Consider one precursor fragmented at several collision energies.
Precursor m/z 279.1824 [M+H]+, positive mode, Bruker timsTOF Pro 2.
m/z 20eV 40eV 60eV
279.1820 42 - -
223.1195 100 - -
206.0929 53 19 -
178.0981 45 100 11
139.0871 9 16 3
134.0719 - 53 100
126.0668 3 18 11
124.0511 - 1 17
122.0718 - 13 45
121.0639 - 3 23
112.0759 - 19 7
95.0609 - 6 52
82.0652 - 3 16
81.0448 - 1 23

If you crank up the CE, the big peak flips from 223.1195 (C10H15N4O2+) to 134.0719 (C7H8N3+).
1. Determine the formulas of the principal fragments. 223.1195 C10H15N4O2+, 206.0929 C10H12N3O2+, 178.0981 C9H12N3O+, 139.0871 C7H11N2O+, 134.0719 C7H8N3+, 126.0668 C5H8N3O+, 124.0511 C5H6N3O+, 122.0718 C6H8N3+
2. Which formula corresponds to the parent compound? C14H22N4O2
3. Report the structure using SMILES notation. CC(C)COc1cncc(NC2CCC(=O)N(C)C2)n1
